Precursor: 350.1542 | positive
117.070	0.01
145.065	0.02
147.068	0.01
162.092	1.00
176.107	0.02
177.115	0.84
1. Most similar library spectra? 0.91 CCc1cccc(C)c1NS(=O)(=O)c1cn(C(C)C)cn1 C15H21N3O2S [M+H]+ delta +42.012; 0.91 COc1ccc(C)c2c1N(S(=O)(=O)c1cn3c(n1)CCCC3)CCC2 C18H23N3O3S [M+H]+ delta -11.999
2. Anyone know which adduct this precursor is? [M+H]+
3. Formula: C17H23N3O3S
4. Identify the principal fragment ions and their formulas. 177.115 C11H15NO+; 162.092 C10H12NO+
5. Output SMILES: c12c(OC)ccc(C)c1CCCN2S(=O)(=O)c1cn(C(C)C)cn1
6. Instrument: Bruker timsTOF Pro 2
7. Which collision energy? 40 eV
8. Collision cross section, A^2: 187.5
